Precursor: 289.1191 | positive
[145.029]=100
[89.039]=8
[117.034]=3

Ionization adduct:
[M+H]+
Exact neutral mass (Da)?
288.1110
Identify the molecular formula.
C15H16N2O4
Fragmentation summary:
145.029 C9H5O2+, 89.039 C7H5+
How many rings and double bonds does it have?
9
Structural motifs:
amide; alcohol; benzene ring; piperazine; furan
Putative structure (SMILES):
O=C(CO)N1CCN(C(=O)c2coc3ccccc23)CC1
Instrument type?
Bruker timsTOF Pro 2
Energy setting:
40 eV
CCS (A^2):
168.4
